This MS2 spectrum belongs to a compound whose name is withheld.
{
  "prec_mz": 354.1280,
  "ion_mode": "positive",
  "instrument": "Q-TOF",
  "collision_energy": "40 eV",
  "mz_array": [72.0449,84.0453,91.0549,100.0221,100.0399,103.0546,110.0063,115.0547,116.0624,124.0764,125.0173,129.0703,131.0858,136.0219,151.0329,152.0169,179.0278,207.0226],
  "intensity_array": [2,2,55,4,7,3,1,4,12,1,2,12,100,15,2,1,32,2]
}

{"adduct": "[M+H]+", "formula": "C19H19N3O2S", "smiles": "O=C(CCc1nc(-c2cccs2)no1)N1CCC1Cc1ccccc1"}
